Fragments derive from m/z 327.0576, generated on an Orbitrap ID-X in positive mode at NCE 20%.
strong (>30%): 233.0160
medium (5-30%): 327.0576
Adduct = [M+H]+
Neutral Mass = 326.0507
Candidate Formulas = C12H14N4O3S2 (-1.3 ppm), C13H20Cl2O3S (-2.1 ppm), C13H17Cl2FO4 (+4.7 ppm); 54 CHNOPSFCl formulas within 5 ppm
Formula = C12H14N4O3S2
Smiles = Cc1ccc(CNS(=O)(=O)c2c(C)nc3sc(C)nn23)o1
Name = 2,6-DIMETHYL-N-[(5-METHYLFURAN-2-YL)METHYL]IMIDAZO[2,1-B][1,3,4]THIADIAZOLE-5-SULFONAMIDE
